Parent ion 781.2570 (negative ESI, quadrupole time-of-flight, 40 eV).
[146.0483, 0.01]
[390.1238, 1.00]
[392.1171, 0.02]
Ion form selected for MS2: [2M-H]-
Proposed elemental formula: C17H21N5O4S
Count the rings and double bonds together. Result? 10
What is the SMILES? CCc1noc2ncc(S(=O)(=O)NC3CCOC3c3cnn(CC)c3)cc12
What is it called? 3-ethyl-N-[(2R,3S)-2-(1-ethyl-1H-pyrazol-4-yl)oxolan-3-yl]-[1,2]oxazolo[5,4-b]pyridine-5-sulfonamide
